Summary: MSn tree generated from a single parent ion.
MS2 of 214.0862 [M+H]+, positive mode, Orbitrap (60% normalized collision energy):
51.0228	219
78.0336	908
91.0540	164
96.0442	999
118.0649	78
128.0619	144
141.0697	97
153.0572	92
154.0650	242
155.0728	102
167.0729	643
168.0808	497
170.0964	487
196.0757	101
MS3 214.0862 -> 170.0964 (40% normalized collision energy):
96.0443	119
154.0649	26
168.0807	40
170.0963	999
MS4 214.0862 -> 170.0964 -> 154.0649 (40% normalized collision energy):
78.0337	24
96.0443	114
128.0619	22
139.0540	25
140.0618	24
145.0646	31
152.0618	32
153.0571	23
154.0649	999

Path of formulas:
C13H12NO2+ -(CO2)-> C12H12N+ -(CH4)-> C11H8N+
Formula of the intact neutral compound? C13H11NO2. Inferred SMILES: Cc1c(C(=O)O)cccc1-c1ccccn1.
